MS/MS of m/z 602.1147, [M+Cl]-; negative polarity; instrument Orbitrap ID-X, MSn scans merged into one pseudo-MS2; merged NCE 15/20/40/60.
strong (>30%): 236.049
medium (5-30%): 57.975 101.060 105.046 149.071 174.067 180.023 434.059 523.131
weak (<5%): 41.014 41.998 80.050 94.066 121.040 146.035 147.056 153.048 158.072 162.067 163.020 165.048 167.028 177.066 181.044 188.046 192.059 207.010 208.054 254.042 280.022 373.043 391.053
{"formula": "C23H29N5O8S2", "smiles": "CCC=C(C(=O)NC1C(=O)N2C(C(=O)OCOC(=O)C(C)(C)C)=C(COC(N)=O)CSC12)c1csc(N)n1", "name": "Cefcapene pivoxil"}
